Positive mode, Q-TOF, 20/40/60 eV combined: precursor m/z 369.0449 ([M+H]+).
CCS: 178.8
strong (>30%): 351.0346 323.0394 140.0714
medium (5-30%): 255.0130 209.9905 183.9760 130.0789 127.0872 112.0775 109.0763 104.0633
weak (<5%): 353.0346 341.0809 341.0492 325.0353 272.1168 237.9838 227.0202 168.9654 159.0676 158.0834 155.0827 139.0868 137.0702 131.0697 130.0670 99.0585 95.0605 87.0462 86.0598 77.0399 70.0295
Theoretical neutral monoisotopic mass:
368.0372
The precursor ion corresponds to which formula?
C15H18BrN2O4+
What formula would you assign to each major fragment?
351.0346 C15H16BrN2O3+; 323.0394 C14H16BrN2O2+; 140.0714 C7H10NO2+
How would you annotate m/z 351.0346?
C15H16BrN2O3+
Characteristic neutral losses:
H2O (water) to 351.0346, CH2O2 (formic acid (or H2O + CO)) to 323.0394
What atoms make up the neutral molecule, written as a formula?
C15H17BrN2O4
RDB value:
8
What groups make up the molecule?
carboxylic acid; amide; lactam; benzene ring; piperazine; aryl bromide
What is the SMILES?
O=C(O)CCCC(=O)N1CCNC(=O)C1c1ccc(Br)cc1
